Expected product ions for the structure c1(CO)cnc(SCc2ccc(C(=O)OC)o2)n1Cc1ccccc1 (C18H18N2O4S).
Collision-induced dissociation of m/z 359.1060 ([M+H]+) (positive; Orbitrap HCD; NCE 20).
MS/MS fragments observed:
m/z (Th)  intensity ion
-----------------------------
139.0384  1.00      C7H7O3+
202.0554  0.06      C11H10N2S+
203.0628  0.04      C11H11N2S+
220.0659  0.08      C11H12N2OS+
251.0482  0.09      C11H11N2O3S+
329.0949  0.06      C17H17N2O3S+
341.0946  0.23      C18H17N2O3S+
359.1053  0.49      C18H19N2O4S+
